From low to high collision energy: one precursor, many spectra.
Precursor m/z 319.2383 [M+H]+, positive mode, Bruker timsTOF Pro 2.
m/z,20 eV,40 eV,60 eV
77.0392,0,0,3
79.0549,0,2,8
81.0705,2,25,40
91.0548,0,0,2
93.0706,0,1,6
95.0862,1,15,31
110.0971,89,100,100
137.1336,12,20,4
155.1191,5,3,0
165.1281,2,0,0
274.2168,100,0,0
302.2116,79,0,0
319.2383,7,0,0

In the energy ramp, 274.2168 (C18H28NO+) starts as the base peak and 110.0971 (C7H12N+) ends as it.
FRAGMENTS	302.2116 C19H28NO2+, 274.2168 C18H28NO+, 137.1336 C10H17+, 110.0971 C7H12N+, 95.0862 C7H11+, 81.0705 C6H9+
FORMULA	C19H30N2O2
SMILES	NC(=O)C1C2CCCC2CN1C(=O)C1CCC2CCCCC2C1
